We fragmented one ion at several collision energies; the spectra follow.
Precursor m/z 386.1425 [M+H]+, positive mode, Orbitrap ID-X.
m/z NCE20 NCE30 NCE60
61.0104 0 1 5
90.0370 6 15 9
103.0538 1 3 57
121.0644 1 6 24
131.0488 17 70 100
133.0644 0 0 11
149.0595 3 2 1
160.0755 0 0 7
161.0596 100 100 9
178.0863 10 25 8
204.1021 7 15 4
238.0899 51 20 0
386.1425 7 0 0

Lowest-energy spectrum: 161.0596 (C10H9O2+) on top. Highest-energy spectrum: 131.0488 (C9H7O+) on top.
Write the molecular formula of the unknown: C21H23NO4S
Annotation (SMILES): COc1ccccc1CC(=O)N1CCSC(c2ccc3c(c2)OCO3)CC1
